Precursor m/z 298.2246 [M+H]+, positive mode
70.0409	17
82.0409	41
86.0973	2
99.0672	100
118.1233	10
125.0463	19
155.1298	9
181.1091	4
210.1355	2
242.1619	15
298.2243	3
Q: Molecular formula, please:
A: C14H27N5O2
Q: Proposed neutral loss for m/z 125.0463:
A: C10H23NO
Q: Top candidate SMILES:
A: COC(CNC(=O)NCc1ncnn1C(C)(C)C)C(C)C
Q: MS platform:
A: Bruker timsTOF Pro 2
Q: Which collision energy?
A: 20/40/60 eV combined
Q: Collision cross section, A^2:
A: 172.8
